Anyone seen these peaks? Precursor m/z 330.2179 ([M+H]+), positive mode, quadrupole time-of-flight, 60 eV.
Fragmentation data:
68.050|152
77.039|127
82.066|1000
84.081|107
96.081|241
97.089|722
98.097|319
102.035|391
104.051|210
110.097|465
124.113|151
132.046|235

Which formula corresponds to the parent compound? C19H27N3O2
Elucidated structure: CC1C(N2CCOCC2)CCN1CCCOc1ccc(C#N)cc1
